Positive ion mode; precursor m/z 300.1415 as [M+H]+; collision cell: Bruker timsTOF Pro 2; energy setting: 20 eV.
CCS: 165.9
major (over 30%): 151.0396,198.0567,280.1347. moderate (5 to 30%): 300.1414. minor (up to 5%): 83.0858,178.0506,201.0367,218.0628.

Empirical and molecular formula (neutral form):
C15H19F2NO3
SMILES:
COc1ccc(C(=O)NCC2(C)CCC2)c(OC(F)F)c1
Compound:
2-(difluoromethoxy)-4-methoxy-N-[(1-methylcyclobutyl)methyl]benzamide
